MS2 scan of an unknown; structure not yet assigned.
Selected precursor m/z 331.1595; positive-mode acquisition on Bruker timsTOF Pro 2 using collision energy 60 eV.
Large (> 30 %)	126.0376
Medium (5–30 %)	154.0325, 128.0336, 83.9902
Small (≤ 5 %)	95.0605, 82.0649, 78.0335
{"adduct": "[M+H]+", "neutral_mass": "330.1514", "formula": "C17H22N4OS", "groups": "amide; aniline nitrogen; pyridine; piperidine; thiazole", "smiles": "CCCc1ncc(C(=O)N2CCC(Nc3cccnc3)CC2)s1"}
